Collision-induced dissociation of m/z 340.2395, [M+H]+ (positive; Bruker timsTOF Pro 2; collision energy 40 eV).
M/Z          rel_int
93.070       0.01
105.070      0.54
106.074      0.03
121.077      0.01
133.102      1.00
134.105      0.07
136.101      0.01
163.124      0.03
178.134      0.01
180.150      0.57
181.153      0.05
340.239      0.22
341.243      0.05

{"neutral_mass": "339.2311", "formula": "C21H29N3O", "rdbe": "9", "groups": "amide, benzene ring, piperidine, imidazole", "smiles": "Cc1ccccc1C(C)(C)C(=O)N1CCCC(Cc2nccn2C)C1"}
